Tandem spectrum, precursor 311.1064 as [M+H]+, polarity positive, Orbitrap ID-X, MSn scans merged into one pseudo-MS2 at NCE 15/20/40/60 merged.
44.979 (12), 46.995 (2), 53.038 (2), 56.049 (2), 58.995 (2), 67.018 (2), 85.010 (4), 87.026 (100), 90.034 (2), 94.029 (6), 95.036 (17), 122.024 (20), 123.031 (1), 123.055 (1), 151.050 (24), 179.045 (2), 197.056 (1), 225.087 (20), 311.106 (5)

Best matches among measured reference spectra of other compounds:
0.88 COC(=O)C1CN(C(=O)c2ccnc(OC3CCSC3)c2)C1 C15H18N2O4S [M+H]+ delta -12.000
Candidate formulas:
C14H18N2O4S (+1.3 ppm), C7H15F5N6S (-2.5 ppm), C13H20ClFO5 (+2.6 ppm), C7H13ClF2N10 (+3.2 ppm), C12H23O5PS (-4.1 ppm); 31 CHNOPSFCl formulas within 5 ppm
MolecularFormula:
C14H18N2O4S
Unsaturation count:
7
Compound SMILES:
CCOC(=O)CNC(=O)c1ccnc(OC2CCSC2)c1
